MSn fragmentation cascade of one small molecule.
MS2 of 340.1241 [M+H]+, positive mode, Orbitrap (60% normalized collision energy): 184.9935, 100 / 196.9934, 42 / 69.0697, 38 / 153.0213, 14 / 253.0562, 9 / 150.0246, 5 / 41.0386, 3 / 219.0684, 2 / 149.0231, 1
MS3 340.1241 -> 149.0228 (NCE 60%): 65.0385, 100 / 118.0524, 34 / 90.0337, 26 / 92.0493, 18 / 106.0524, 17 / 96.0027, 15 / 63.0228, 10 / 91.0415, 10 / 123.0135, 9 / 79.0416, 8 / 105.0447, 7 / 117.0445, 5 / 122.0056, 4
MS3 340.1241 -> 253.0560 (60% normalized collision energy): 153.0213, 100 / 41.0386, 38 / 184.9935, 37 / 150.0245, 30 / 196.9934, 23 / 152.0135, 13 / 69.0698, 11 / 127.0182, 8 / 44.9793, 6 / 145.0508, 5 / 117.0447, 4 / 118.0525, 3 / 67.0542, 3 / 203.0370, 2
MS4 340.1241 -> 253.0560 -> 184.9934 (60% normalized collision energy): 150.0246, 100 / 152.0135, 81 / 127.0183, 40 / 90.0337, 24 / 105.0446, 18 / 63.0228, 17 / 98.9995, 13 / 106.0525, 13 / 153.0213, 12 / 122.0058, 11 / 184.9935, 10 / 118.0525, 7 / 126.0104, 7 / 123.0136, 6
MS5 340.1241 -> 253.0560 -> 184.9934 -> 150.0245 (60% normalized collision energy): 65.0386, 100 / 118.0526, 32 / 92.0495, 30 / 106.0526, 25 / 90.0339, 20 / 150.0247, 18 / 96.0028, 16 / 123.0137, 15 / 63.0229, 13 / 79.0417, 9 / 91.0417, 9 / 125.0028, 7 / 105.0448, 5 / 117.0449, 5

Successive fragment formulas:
C16H23ClN3OS+ -(C4H9NO)-> C12H14ClN2S+ -(C5H8)-> C7H6ClN2S+ -(Cl)-> C7H6N2S+
FORMULA: C16H22ClN3OS
SMILES: CC(C)C(=O)NC(=S)Nc1cccc(Cl)c1N1CCCCC1
